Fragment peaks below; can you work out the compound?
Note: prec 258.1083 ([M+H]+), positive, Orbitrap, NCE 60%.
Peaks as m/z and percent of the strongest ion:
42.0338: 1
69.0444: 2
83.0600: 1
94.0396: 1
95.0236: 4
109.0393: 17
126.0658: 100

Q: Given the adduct [M+H]+, what is the neutral mass? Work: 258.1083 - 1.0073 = 257.1010 Da.
5 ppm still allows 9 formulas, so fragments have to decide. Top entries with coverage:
C10H15N3O5 -0.6 ppm, 100%
C6H11F4N7 -0.7 ppm, 83%
C11H19N3S2 -4.0 ppm, 3%
C11H16FN3OS +4.7 ppm, 100%
Coverage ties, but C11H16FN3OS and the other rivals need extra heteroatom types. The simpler C10H15N3O5 is right (-0.6 ppm; RDBE 5).
MS2 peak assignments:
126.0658 C5H8N3O+, loss of an anhydropentose (C5H8O4)
109.0393 C5H5N2O+, loss of C5H11NO4
95.0236 C4H3N2O+, loss of C6H13NO4
Matched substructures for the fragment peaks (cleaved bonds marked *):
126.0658 *n1ccc(=N)n(C)c1=O
What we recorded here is 3-Methylcytidine, with formula C10H15N3O5 and SMILES Cn1c(=N)ccn(C2OC(CO)C(O)C2O)c1=O.
A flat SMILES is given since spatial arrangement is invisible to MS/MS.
